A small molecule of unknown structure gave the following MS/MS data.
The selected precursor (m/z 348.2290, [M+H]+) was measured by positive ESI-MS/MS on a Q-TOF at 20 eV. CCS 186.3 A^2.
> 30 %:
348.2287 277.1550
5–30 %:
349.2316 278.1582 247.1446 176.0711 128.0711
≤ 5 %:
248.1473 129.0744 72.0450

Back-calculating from [M+H]+, 348.2290 - 1.0073 yields a neutral mass of 347.2217 Da.
Even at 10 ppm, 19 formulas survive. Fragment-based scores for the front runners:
C12H29N9OS +0.4 ppm, 84%
C17H34NO4P -2.4 ppm, 80%
C19H29N3O3 +2.4 ppm, 83%
C18H34ClNO3 -2.9 ppm, 80%
C14H30ClN7O +4.9 ppm, 84%
Rather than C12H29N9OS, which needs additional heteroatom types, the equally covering C19H29N3O3 is selected (+2.4 ppm, RDBE 7).
Formulas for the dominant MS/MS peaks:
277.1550 C15H21N2O3+, loss of pyrrolidine (C4H9N)
247.1446 C14H19N2O2+, loss of C5H11NO
176.0711 C10H10NO2+, loss of C9H20N2O
128.0711 C6H10NO2+, loss of C13H20N2O
For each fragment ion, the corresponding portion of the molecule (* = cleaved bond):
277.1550 *C(CNC(=O)N1CCOCC1C)c1ccccc1OC
247.1446 *C(=O)NCC(c1ccccc1OC)N1CCCC1
176.0711 *C(=O)NCC(*)c1ccccc1OC
128.0711 *C(=O)N1CCOCC1C
Final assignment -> (3R)-N-[2-(2-methoxyphenyl)-2-(pyrrolidin-1-yl)ethyl]-3-methylmorpholine-4-carboxamide, C19H29N3O3, COc1ccccc1C(CNC(=O)N1CCOCC1C)N1CCCC1
